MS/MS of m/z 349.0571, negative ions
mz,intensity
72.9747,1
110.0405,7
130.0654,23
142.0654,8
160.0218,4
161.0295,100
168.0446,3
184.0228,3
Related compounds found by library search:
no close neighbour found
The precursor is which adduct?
[M+Cl]-
Formulas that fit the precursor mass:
C10H17F6O2P (+2.1 ppm), C8H14F3N6O2P (+2.9 ppm), C11H20ClFN2O3S (+3.1 ppm), C17H15FN2OS (-3.9 ppm), C22H15Cl (+4.7 ppm); 36 CHNOPSFCl formulas within 5 ppm
Give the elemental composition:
C17H15FN2OS
Functional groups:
amide; thioether; benzene ring; indole; aryl fluoride
What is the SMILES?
Cc1[nH]c2ccccc2c1SCC(=O)Nc1ccc(F)cc1
MS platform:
Orbitrap ID-X
CE:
NCE 60%
